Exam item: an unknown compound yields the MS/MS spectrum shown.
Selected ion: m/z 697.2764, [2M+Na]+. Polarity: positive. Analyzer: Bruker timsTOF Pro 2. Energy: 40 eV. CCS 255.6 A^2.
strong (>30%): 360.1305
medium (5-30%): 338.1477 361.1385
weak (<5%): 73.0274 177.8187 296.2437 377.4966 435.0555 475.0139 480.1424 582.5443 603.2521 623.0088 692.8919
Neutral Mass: 337.1426
Precursor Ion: C38H38N6NaO6+
Formula: C19H19N3O3
Rdbe: 12
Groups: amide, imide, benzene ring, pyridine
Smiles: O=C(CCN1C(=O)CCC1=O)NC(c1ccccc1)c1ccccn1
